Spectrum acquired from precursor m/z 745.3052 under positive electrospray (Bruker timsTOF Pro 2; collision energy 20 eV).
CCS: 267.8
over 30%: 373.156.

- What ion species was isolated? [2M+H]+
- Which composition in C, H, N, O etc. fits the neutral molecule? C20H21FN2O4
